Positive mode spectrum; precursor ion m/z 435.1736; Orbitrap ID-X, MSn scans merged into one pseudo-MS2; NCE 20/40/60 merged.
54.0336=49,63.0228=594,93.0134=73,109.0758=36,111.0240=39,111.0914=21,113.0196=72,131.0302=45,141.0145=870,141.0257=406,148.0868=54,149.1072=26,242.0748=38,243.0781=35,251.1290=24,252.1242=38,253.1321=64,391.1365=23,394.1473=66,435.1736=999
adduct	[M+H]+
neutral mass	434.1667
candidate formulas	C17H22N8O6 (+0.2 ppm), C23H20F2N6O (-0.8 ppm), C16H27ClN6O6 (-4.0 ppm), C25H23FN2O4 (+4.9 ppm); 98 CHNOPSFCl formulas within 5 ppm
formula	C23H20F2N6O
smiles	N(C(=O)c1c(F)cccc1F)c1ccc(Nc2ccc(-n3nc(C)c(C)c3C)nn2)cc1
